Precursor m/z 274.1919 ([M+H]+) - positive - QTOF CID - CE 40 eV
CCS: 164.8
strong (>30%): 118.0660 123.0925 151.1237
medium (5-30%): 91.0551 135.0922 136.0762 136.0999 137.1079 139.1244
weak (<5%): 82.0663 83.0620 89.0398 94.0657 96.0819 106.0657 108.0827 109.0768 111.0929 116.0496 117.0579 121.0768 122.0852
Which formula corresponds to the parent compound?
C16H23N3O
Canonical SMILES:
CCc1nn(C)c(CC)c1CNc1cccc(CO)c1
